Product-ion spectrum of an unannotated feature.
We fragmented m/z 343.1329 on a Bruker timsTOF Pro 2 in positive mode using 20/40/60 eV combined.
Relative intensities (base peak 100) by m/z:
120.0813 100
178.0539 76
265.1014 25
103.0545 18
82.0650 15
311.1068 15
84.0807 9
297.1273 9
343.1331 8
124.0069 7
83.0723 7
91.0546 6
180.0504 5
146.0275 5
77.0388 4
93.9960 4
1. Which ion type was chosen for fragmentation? [M+H]+
2. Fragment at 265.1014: C13H17N2O2S+
3. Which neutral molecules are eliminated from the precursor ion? CH4O (methanol) to 311.1068, CH2O2 (formic acid (or H2O + CO)) to 297.1273
4. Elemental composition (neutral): C15H22N2O5S
5. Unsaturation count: 6
6. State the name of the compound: (2S)-2-{[(4-methoxypiperidin-1-yl)sulfonyl]amino}-3-phenylpropanoic acid
7. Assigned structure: COC1CCN(S(=O)(=O)NC(Cc2ccccc2)C(=O)O)CC1
